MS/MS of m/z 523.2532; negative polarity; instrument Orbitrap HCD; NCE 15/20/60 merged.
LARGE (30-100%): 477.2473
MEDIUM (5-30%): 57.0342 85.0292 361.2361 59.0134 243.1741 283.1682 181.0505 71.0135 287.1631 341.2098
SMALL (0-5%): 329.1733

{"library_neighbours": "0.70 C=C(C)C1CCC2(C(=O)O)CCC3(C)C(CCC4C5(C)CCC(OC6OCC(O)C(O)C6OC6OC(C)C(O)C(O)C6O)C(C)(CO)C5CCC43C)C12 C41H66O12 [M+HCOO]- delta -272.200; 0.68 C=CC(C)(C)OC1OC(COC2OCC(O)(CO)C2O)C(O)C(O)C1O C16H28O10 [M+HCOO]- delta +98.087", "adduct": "[M+HCOO]-", "neutral_mass": "478.2567", "formula": "C26H38O8", "diagnostic_ions": "59.0134 = acetate or sugar cross-ring ion", "class": "Steroids and steroid derivatives / Steroid acids", "smiles": "C=C1CC2C(C)(CCC(=O)O)C(C(C)(C)O)CCC2(C)C2C(=O)OC(C)(C(=O)OC)C(=O)C12C"}
